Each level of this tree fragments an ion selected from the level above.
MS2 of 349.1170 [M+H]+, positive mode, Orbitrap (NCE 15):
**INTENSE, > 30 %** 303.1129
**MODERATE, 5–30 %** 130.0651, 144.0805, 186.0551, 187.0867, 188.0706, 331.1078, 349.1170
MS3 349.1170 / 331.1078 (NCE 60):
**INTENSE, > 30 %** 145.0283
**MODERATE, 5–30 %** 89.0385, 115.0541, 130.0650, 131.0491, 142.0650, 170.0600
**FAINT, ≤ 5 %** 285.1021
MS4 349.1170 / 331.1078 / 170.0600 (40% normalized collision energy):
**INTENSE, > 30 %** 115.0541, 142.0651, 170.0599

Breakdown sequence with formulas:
C20H17N2O4+, minus H2O gives C20H15N2O3+, minus C9H7NO2 gives C11H8NO+
- Based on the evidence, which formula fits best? C20H16N2O4
- Which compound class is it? Organic acids and derivatives > Carboxylic acids and derivatives > Amino acids, peptides, and analogues
- Structure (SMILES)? O=C(NC(Cc1c[nH]c2ccccc12)C(=O)O)c1cc2ccccc2o1
